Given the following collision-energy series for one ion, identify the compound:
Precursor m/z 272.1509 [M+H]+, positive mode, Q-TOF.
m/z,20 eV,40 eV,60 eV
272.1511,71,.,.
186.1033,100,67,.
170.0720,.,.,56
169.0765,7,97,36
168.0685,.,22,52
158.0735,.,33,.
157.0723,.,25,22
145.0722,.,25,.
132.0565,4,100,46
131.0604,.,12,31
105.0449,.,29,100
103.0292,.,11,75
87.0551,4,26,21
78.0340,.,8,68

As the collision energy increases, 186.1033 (C11H12N3+) gives way to 105.0449 (C6H5N2+) as the dominant ion.
Annotated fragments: 186.1033 C11H12N3+, 170.0720 C10H8N3+, 169.0765 C11H9N2+, 168.0685 C11H8N2+, 158.0735 C9H8N3+, 132.0565 C7H6N3+, 131.0604 C8H7N2+, 105.0449 C6H5N2+. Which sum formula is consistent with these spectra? C14H17N5O. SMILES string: N#Cc1ncccc1N1CCC(N2CCNC2=O)CC1. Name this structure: 3-[4-(2-oxoimidazolidin-1-yl)piperidin-1-yl]pyridine-2-carbonitrile.
